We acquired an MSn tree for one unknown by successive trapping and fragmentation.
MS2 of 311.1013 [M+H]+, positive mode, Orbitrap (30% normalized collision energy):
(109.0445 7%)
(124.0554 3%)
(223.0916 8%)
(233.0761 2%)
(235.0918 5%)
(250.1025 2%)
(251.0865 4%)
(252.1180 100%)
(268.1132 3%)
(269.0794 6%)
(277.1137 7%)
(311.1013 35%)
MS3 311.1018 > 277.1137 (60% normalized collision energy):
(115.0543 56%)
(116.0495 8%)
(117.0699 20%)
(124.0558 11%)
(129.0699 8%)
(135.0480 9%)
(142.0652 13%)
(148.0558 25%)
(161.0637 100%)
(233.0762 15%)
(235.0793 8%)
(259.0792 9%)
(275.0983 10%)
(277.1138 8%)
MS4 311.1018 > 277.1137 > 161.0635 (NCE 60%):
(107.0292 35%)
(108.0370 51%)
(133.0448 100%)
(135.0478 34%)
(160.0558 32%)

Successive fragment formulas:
C18H16FN2S+ -(H2S)-> C18H14FN2+ -(C8H6N)-> C10H8FN+
What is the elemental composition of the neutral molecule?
C18H15FN2S
Suggested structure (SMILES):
Fc1ccc(C2NC(=S)NC3=C2CCc2ccccc23)cc1
